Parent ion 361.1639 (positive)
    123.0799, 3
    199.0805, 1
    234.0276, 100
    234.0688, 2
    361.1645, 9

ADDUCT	[M+Na]+
FORMULA	C19H22N4O2
SMILES	CC(C)CCN(C(=O)c1c[nH]n2c1nc(=O)c1ccccc12)C1CC1
INSTRUMENT	Bruker timsTOF Pro 2
COLLISION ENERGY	40 eV
CCS	192.8
